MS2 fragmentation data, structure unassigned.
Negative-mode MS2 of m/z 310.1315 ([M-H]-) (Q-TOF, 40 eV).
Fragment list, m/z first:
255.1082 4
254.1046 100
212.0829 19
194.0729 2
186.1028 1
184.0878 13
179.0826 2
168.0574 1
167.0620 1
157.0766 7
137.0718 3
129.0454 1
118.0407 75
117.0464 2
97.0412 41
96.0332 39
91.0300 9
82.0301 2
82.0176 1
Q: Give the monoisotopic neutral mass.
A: 311.1382
Q: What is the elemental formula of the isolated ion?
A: C16H16N5O2-
Q: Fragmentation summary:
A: 254.1046 C13H12N5O-; 118.0407 C6H4N3-; 97.0412 C4H5N2O-
Q: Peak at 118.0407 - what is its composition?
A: C6H4N3-
Q: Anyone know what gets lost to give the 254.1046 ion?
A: C3H4O
Q: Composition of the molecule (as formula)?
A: C16H17N5O2
Q: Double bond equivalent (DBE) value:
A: 11
Q: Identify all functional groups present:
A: amide, aniline nitrogen, nitrile, pyridine, piperidine
Q: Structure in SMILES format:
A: Cc1cc(NC(=O)C2CCN(c3ccc(C#N)cn3)CC2)no1
Q: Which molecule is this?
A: 1-(5-cyanopyridin-2-yl)-N-(5-methyl-1,2-oxazol-3-yl)piperidine-4-carboxamide
